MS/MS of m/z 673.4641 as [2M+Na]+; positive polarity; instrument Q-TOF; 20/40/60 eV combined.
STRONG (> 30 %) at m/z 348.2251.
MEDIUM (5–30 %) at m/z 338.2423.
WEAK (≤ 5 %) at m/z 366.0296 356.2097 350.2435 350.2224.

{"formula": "C17H31N3O3", "fragments": "348.2251 C17H31N3NaO3+", "rdbe": "4"}
